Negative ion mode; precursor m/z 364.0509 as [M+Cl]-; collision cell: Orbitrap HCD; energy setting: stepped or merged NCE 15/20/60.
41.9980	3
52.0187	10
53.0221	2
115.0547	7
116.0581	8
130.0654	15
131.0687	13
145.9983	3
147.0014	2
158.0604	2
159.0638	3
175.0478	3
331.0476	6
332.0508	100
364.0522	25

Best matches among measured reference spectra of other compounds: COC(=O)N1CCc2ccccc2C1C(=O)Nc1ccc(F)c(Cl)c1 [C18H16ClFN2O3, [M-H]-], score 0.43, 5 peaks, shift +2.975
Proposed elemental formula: C14H14F3N3OS
What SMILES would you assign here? O=C(NCCn1nc(C(F)(F)F)cc1C1CC1)c1ccsc1
